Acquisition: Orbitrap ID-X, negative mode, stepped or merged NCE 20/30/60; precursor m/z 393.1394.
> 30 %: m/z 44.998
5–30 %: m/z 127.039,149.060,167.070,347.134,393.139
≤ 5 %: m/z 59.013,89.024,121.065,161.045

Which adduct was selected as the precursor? [M+HCOO]-
Formula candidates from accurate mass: C12H16N10O3 (+1.5 ppm), C16H25FO5S (+1.5 ppm), C15H24O9 (-2.4 ppm), C9H23ClF2N8S (-3.2 ppm), C8H20F3N8O2P (+3.7 ppm); 36 CHNOPSFCl formulas within 5 ppm
Identify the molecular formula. C15H24O9
Metabolite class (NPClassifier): Terpenoids > Monoterpenoids
Enter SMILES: OC1C(CO)OC(OC2OC=CC3C(O)CC(C)(O)C23)C(O)C1O
So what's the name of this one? Ajugol
